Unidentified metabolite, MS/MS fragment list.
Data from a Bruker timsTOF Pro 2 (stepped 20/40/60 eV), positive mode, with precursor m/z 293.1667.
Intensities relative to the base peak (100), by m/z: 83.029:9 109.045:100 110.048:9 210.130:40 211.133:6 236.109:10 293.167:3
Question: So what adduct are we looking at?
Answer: [M+H]+
Question: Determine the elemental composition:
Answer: C16H21FN2O2
Question: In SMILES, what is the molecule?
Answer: O=C(NC1CC1)N(Cc1cccc(F)c1)CC1CCCO1
